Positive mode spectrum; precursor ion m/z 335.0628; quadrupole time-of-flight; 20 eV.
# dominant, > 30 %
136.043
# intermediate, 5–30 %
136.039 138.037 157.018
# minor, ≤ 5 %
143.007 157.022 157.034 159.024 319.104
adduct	[M+H]+
formula	C13H16ClFN2O3S
smiles	O=C(NCCc1c(F)cccc1Cl)N1CCS(=O)(=O)CC1
